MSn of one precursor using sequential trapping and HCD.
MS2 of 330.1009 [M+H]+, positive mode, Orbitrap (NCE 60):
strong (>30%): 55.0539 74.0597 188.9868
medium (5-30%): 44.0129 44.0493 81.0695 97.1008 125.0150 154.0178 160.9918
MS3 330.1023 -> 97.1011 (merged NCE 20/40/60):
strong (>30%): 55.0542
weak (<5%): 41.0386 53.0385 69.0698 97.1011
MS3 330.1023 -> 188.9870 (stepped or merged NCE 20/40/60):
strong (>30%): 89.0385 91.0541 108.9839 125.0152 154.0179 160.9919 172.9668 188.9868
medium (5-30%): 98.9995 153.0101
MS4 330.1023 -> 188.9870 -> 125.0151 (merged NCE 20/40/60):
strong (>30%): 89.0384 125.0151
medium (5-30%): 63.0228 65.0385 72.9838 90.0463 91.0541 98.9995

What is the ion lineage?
C16H22Cl2NO2+ -(C9H9Cl2NO2)-> C7H13+
C16H22Cl2NO2+ -(C8H15NO)-> C8H7Cl2O+ -(CHClO)-> C7H6Cl+
- Molecular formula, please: C16H21Cl2NO2
- Please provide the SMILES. O(c1ccc(Cl)cc1Cl)C(C)C(=O)NC1CCCCC1C
